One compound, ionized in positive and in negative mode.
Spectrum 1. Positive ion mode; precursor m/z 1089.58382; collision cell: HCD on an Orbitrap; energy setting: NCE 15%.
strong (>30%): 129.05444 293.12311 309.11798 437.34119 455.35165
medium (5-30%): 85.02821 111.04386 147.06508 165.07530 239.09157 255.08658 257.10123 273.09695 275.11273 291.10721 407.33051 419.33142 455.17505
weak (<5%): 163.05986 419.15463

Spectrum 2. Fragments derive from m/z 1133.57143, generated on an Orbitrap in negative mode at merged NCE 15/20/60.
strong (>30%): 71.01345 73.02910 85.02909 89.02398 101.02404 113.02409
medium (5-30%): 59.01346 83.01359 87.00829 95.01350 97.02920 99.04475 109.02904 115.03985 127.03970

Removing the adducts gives 1088.5765 from 1089.58382 as [M+H]+, 1088.5732 from 1133.57143 as [M+HCOO]-.
{"formula": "C54H88O22", "fragments": "from the [M+H]+ precursor, 455.17505 C18H31O13+, 147.06508 C6H11O4+, 129.05444 C6H9O3+, 111.04386 C6H7O2+, 85.02821 C4H5O2+", "smiles": "CC1OC(OC2C(OC3CCC4(C)C(CCC5(C)C4C=CC46OCC7(CCC(C)(C)CC74)C(OC4OC(C)C(O)C(O)C4O)CC56C)C3(C)CO)OC(CO)C(O)C2OC2OC(CO)C(O)C(O)C2O)C(O)C(O)C1O"}
